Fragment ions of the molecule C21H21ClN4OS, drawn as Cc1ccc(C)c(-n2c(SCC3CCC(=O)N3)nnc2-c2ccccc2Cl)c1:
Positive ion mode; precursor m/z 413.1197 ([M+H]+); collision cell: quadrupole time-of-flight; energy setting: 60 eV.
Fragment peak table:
Large (>30%): 105.0703 [C8H9+]; 138.0108; 145.0765; 316.0672 [C16H15ClN3S+]. Medium (5-30%): 77.0390 [C6H5+]; 79.0547 [C6H7+]; 91.0547 [C7H7+]; 98.0606 [C5H8NO+]; 103.0544 [C8H7+]; 118.0530; 120.0809; 126.0107; 130.0655; 131.0639; 137.0423; 153.0216; 164.0449; 242.0720; 243.0698 [C12H11N4S+]; 257.0845.
